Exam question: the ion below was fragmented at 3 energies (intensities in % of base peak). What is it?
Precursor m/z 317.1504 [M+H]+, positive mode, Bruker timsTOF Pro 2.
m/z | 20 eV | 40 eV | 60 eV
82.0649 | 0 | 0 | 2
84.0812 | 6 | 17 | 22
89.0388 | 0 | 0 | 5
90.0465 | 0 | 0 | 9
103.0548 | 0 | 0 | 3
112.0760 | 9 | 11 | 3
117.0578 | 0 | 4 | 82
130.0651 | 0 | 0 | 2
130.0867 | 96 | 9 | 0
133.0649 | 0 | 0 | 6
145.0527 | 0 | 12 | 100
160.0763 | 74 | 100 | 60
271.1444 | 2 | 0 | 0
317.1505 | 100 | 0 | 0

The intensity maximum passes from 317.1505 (C17H21N2O4+) at low energy to 145.0527 (C9H7NO+) at high energy.
1. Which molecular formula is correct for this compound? C17H20N2O4
2. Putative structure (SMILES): COc1ccc2[nH]cc(CC(=O)N3CCC(C)(C(=O)O)C3)c2c1
